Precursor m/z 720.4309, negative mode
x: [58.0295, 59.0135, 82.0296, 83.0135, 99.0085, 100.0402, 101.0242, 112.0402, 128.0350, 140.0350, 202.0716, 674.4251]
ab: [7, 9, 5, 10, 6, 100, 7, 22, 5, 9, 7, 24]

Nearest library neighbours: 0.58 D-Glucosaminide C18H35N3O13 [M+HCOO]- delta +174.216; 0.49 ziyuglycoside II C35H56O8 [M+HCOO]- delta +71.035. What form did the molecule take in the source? [M+HCOO]-. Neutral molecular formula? C38H61NO9. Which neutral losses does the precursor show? CH2O2 (formic acid from the adduct) to 674.4251. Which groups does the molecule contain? carboxylic acid, amide, alcohol, glycoside. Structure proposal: C12(C)CCC(OC3OC(CO)C(O)C(O)C3NC(C)=O)C(C)(C)C1CCC1(C)C2CC=C2C3CC(C)(C)CCC3(C(=O)O)C(O)CC21C. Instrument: Orbitrap ID-X. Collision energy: stepped or merged NCE 15/20/60.
